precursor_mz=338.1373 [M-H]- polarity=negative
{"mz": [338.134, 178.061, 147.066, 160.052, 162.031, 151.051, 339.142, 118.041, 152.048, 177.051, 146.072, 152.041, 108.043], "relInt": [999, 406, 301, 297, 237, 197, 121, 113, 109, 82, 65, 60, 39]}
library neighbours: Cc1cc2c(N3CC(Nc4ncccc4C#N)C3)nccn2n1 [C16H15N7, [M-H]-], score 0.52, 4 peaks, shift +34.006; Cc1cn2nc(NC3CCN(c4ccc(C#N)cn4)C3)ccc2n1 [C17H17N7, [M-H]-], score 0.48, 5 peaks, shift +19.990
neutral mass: 339.1444
candidate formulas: C16H17N7O2 (+0.6 ppm), C14H22N5O3P (-4.3 ppm), C12H25N3O6S (-5.4 ppm), C16H22FN3O2S (+8.6 ppm); 47 CHNOPSFCl formulas within 10 ppm
formula: C16H17N7O2
fragments: 178.061 C8H8N3O2-; 160.052 C8H6N3O-; 147.066 C7H7N4-
rdbe: 12
smiles: Cc1cc2c(N3CC(Nc4ncc([N+](=O)[O-])cc4C)C3)nccn2n1
instrument: Bruker timsTOF Pro 2
collision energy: stepped 20/40/60 eV
ccs: 205.6
